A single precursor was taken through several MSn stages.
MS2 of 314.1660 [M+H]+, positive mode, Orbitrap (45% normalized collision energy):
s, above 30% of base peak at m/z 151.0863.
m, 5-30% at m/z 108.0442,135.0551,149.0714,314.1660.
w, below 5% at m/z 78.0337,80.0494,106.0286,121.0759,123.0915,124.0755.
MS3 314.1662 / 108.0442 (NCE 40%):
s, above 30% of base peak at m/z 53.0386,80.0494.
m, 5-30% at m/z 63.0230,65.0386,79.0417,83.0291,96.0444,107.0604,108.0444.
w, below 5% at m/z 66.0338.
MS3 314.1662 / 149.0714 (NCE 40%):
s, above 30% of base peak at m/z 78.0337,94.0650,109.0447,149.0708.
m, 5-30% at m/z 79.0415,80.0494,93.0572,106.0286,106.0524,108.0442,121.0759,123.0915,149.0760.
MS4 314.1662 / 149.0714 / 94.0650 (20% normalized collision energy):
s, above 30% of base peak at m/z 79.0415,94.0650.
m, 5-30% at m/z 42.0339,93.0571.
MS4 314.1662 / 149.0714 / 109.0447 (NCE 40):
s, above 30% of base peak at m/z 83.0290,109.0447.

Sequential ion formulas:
C18H21FN3O+, minus C12H15FN2 gives C6H6NO+
C18H21FN3O+, minus C10H12FN gives C8H9N2O+, minus C2HNO gives C6H8N+
FORMULA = C18H20FN3O
SMILES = CN(C)c1ccc(C(=O)N2CCC(c3ccccc3F)C2)cn1
